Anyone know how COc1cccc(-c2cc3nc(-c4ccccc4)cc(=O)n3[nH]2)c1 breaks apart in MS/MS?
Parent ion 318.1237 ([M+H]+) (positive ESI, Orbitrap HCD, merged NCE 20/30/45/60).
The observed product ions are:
peakList <- data.frame(m_z = c(95.049, 103.054, 108.057, 145.065, 146.060, 173.071, 206.084, 207.092, 233.095, 246.092, 261.090, 274.098, 275.106, 276.113, 318.123),
  height = c(28, 84, 43, 21, 96, 153, 55, 264, 42, 20, 50, 21, 134, 146, 1000))
